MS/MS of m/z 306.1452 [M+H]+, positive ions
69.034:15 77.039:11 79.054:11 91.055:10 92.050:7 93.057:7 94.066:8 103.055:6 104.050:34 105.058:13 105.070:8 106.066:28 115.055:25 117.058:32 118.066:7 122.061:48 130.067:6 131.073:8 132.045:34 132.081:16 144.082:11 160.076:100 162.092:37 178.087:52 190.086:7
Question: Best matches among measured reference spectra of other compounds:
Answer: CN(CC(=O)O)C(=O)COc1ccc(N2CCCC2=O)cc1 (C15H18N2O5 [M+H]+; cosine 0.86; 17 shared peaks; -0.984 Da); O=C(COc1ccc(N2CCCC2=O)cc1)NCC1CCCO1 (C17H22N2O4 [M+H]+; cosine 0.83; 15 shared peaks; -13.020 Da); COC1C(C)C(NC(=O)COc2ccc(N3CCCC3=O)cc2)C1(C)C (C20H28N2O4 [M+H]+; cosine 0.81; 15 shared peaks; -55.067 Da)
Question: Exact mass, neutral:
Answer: 305.1376
Question: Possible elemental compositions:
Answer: C15H19N3O4 (+1.2 ppm), C12H20FN3O5 (-2.5 ppm), C11H23F3NO3P (+3.8 ppm), C10H20ClN7O2 (+4.0 ppm), C9H20N7O3P (+4.6 ppm); 26 CHNOPSFCl formulas within 10 ppm
Question: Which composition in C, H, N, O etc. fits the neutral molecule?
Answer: C15H19N3O4
Question: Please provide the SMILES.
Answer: O=C(COc1ccc(N2CCCC2=O)cc1)NC(C)C(N)=O
Question: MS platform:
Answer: Bruker timsTOF Pro 2
Question: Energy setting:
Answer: 60 eV
Question: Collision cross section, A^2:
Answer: 163.2
